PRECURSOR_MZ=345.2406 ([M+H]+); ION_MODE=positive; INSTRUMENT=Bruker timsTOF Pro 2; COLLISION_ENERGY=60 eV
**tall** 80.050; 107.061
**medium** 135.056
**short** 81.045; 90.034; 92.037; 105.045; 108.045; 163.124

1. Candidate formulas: C15H29FN6O2 (-0.8 ppm), C20H31F3O (+1.8 ppm), C18H28N6O (+2.5 ppm), C20H34F2S (-4.7 ppm), C15H32N6OS (-7.3 ppm); 17 CHNOPSFCl formulas within 10 ppm
2. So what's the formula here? C18H28N6O
3. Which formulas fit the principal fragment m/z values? 163.124 C10H15N2+, 135.056 C7H7N2O+, 107.061 C6H7N2+
4. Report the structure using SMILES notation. C(C)(C)(C)c1nc(CNC(=O)c2cnn(CC(C)C)c2C2CC2)n[nH]1
